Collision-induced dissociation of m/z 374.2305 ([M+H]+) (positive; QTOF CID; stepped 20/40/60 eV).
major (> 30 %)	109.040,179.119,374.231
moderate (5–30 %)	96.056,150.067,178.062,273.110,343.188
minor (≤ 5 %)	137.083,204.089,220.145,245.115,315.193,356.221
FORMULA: C18H27N7O2
SMILES: CCC(CC)n1nc(C(=O)N2Cc3nnc(C)n3CC2C(=O)NC)cc1C
